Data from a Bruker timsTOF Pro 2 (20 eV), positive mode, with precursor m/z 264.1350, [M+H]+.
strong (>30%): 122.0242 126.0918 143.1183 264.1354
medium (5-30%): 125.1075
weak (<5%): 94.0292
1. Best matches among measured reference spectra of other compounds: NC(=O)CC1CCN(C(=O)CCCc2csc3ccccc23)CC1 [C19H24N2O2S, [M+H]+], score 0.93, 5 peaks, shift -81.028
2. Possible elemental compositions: C13H17N3O3 (+2.8 ppm), C12H22ClNO3 (-4.2 ppm), C7H18N7O2P (+6.7 ppm), C13H20ClF2N (+9.5 ppm); 11 CHNOPSFCl formulas within 10 ppm
3. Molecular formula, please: C13H17N3O3
4. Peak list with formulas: 143.1183 C7H15N2O+; 126.0918 C7H12NO+; 125.1075 C7H13N2+; 122.0242 C6H4NO2+
5. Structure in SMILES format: NC(=O)CC1CCN(C(=O)c2ccc(O)nc2)CC1
